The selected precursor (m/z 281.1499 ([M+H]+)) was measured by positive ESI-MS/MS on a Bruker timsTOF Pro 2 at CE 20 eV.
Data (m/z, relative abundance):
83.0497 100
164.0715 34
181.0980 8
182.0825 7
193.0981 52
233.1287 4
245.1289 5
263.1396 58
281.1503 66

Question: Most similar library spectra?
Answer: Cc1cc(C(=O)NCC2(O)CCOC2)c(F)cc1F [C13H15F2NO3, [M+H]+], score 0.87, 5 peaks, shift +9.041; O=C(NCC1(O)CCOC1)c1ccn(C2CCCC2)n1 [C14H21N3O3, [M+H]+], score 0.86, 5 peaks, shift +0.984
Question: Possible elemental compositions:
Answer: C14H20N2O4 (+1.1 ppm), C8H21N6O3P (+4.8 ppm), C15H21FN2S (+6.0 ppm), C12H17FN6O (-7.7 ppm), C13H23F2O2P (+8.0 ppm); 18 CHNOPSFCl formulas within 10 ppm
Question: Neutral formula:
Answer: C14H20N2O4
Question: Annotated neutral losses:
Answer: H2O (water) to 263.1396
Question: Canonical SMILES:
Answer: O=C(NCC1(O)CCOC1)c1coc(C2CCCC2)n1
Question: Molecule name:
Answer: 2-cyclopentyl-N-[(3-hydroxyoxolan-3-yl)methyl]-1,3-oxazole-4-carboxamide
